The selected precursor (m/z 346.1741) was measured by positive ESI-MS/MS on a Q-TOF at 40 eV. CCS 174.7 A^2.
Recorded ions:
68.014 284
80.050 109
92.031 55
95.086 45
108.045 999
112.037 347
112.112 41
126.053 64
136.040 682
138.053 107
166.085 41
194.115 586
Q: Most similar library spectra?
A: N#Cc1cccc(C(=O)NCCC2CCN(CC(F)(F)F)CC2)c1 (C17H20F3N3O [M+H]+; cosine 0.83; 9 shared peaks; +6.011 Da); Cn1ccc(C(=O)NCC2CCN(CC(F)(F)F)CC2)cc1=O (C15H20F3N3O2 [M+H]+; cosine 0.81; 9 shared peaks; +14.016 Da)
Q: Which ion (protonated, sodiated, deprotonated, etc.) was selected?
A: [M+H]+
Q: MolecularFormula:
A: C16H22F3N3O2
Q: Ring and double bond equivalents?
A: 6
Q: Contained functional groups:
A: amide; tertiary amine; piperidine; trifluoromethyl
Q: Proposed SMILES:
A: O=C(NCCC1CCN(CC(F)(F)F)CC1)c1conc1C1CC1
